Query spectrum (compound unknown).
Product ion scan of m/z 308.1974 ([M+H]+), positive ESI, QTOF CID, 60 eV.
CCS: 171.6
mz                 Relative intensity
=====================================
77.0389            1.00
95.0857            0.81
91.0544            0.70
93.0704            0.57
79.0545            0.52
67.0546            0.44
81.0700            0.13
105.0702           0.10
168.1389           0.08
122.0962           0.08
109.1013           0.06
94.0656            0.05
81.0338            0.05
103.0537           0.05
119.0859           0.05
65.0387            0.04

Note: [M+H]+ assumed; M = 308.1974 - 1.0073 = 307.1901 Da.
Candidates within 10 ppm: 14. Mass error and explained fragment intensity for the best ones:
C9H25N9OS -0.5 ppm, 60%
C16H25N3O3 +1.7 ppm, 100%
C10H26N7O2P +5.1 ppm, 60%
C14H22FN7 -6.3 ppm, 99%
C9H22FN9O2 +6.8 ppm, 60%
The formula C16H25N3O3 best accounts for the observed fragments, at +1.7 ppm and RDBE 6.
Fragment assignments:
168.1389 C10H18NO+, loss of C6H8N2O2
105.0702 C8H9+, loss of C8H17N3O3
95.0857 C7H11+, loss of C9H15N3O3
93.0704 C7H9+, loss of C9H17N3O3
91.0544 C7H7+, loss of C9H19N3O3
81.0700 C6H9+, loss of C10H17N3O3
79.0545 C6H7+, loss of C10H19N3O3
77.0389 C6H5+, loss of C10H21N3O3
67.0546 C5H7+, loss of C11H19N3O3
Identified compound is 3-methyl-5-{[(1-{8-oxaspiro[4.5]decan-1-yl}azetidin-3-yl)oxy]methyl}-1,2,4-oxadiazole; C16H25N3O3; Cc1noc(COC2CN(C3CCCC34CCOCC4)C2)n1
